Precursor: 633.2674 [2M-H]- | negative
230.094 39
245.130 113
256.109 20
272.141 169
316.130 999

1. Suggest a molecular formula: C16H19N3O4
2. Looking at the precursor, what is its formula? C32H37N6O8-
3. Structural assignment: COc1cc(C(=O)Nc2cnn(C(C)(C)C(=O)O)c2)ccc1C
4. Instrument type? Bruker timsTOF Pro 2
5. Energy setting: stepped 20/40/60 eV
6. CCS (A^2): 247.7
